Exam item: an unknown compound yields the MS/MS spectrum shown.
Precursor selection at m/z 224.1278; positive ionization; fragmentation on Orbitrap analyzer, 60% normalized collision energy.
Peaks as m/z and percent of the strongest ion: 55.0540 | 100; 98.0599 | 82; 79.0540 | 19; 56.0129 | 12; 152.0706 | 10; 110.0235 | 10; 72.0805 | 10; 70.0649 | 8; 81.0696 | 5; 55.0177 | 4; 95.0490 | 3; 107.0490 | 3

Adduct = [M+H]+
Neutral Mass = 223.1208
Precursor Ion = C12H18NO3+
Fragments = 152.0706 C8H10NO2+; 110.0235 C5H4NO2+; 98.0599 C5H8NO+; 79.0540 C6H7+; 72.0805 C4H10N+; 70.0649 C4H8N+; 56.0129 C2H2NO+; 55.0540 C4H7+
Diagnostic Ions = 70.0649 = pyrrolinium (proline/pyrrolidine immonium)
Formula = C12H17NO3
Rdbe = 5
Groups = carboxylic acid, amide, pyrrolidine
Smiles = O=C(O)C1CC=CCC1C(=O)N1CCCC1
